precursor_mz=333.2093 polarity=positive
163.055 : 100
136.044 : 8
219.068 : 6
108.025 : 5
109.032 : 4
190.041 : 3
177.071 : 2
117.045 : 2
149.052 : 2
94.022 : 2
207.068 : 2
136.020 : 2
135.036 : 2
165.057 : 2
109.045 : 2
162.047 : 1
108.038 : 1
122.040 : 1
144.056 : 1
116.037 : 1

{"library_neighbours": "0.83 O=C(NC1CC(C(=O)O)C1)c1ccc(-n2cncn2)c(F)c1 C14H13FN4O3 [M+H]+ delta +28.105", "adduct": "[M+H]+", "candidate_formulas": "C18H25FN4O (+2.4 ppm), C16H30FN2O2P (-2.6 ppm), C13H25F5N4 (+6.3 ppm); 22 CHNOPSFCl formulas within 10 ppm", "formula": "C18H25FN4O", "smiles": "CC(C)CN(CC(C)(C)C)C(=O)c1ccc(-n2cncn2)c(F)c1", "instrument": "Bruker timsTOF Pro 2", "collision_energy": "60 eV", "ccs": "193.5"}
